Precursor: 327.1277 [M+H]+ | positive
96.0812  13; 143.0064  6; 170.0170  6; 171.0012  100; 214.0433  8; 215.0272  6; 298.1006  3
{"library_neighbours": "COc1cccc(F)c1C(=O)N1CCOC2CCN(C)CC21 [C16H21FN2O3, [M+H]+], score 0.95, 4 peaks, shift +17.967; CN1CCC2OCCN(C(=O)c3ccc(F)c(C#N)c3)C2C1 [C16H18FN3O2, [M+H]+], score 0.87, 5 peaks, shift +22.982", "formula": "C16H20ClFN2O2", "precursor_ion": "C16H21ClFN2O2+", "fragments": "214.0433 C10H10ClFNO+, 171.0012 C8H5ClFO+, 96.0812 C6H10N+", "name": "4-(3-chloro-2-fluoro-4-methylbenzoyl)-1-oxa-4,9-diazaspiro[5.5]undecane", "smiles": "Cc1ccc(C(=O)N2CCOC3(CCNCC3)C2)c(F)c1Cl", "instrument": "Bruker timsTOF Pro 2", "collision_energy": "40 eV", "ccs": "183.6"}
